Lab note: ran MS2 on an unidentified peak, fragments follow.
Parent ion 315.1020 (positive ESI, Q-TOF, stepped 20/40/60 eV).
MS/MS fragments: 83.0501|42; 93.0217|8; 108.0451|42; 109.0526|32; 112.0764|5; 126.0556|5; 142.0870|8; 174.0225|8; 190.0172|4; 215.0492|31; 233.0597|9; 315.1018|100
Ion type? [M+H]+. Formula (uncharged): C13H18N2O5S. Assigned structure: COc1cncc(S(=O)(=O)N2CCOCC23CCOC3)c1.
